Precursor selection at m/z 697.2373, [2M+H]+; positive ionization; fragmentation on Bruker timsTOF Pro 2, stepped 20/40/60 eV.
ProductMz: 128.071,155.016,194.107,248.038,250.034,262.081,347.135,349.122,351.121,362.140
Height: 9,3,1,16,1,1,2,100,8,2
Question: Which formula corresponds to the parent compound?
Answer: C17H20N2O4S
Question: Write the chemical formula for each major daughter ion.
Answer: 248.038 C12H10NO3S+; 128.071 C6H10NO2+
Question: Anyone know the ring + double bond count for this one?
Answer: 9
Question: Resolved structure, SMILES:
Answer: Cc1ccc(S(=O)(=O)n2ccc(C(=O)N3CCC(CO)C3)c2)cc1
